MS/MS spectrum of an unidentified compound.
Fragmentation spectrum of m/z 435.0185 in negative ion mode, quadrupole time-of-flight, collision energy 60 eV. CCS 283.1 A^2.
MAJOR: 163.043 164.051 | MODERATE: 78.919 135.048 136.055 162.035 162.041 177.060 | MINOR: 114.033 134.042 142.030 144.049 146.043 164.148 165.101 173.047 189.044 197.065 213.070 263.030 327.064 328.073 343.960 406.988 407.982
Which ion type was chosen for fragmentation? [M-H]-. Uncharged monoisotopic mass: 436.0256. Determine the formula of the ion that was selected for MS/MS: C19H17BrFN2O2S-. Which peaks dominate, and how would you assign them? 177.060 C10H8FNO-, 164.051 C9H7FNO-, 163.043 C9H6FNO-, 136.055 C8H7FN-, 134.042 C8H5FN-, 114.033 C8H4N-, 78.919 Br-. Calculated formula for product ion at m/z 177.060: C10H8FNO-. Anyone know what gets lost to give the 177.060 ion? C9H9BrNOS. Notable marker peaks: 78.919 = bromide. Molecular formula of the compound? C19H18BrFN2O2S. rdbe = 11. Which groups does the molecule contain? amide, lactam, benzene ring, thiophene, aryl fluoride, aryl bromide. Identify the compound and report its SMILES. O=C1CCc2cc(C(=O)NCC3(c4ccc(Br)s4)CCC3)c(F)cc2N1.
